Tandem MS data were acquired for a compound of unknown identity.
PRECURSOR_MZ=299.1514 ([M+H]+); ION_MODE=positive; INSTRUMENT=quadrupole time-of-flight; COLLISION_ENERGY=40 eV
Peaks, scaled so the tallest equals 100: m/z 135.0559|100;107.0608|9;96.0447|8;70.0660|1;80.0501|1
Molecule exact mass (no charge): 298.1430
What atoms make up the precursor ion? C16H19N4O2+
Which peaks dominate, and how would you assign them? 135.0559 C7H7N2O+, 107.0608 C6H7N2+, 96.0447 C5H6NO+
Determine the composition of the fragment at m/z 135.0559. C7H7N2O+
Loss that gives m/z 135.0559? C9H12N2O
Formula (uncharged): C16H18N4O2
Rings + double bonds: 10
Which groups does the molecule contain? urea, pyridine, pyrrolidine
Assigned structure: Cc1ccncc1NC(=O)N1CCC(Oc2cccnc2)C1
